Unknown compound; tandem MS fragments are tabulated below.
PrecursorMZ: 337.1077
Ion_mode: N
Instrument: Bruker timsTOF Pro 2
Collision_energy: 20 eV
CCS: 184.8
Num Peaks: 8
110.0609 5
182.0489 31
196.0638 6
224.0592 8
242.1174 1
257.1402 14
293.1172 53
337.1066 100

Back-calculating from [M-H]-, 337.1077 + 1.0073 yields a neutral mass of 338.1150 Da.
Mass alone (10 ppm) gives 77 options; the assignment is C15H19ClN4O3, error +1.2 ppm, RDBE 8.
Assign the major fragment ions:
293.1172 C14H18ClN4O-, loss of carbon dioxide (CO2)
257.1402 C14H17N4O-, loss of CHClO2
224.0592 C10H11ClN3O-, loss of C5H7NO2
196.0638 C9H11ClN3-, loss of C6H7NO3
182.0489 C8H9ClN3-, loss of C7H9NO3
110.0609 C6H8NO-, loss of C9H10ClN3O2
Rough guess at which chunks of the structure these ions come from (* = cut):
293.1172 *C(C)(NC(=O)c1nc(N2CCCC2)ncc1Cl)C1CC1
257.1402 *c1cnc(N2CCCC2)nc1C(=O)NC(*)(C)C1CC1
224.0592 *c1ncc(Cl)c(C(=O)NC(*)(C)C2CC2)n1
182.0489 *c1nc(N2CCCC2)ncc1Cl
Hence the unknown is c1(C(=O)NC(C)(C(=O)O)C2CC2)nc(N2CCCC2)ncc1Cl, corresponding to C15H19ClN4O3.
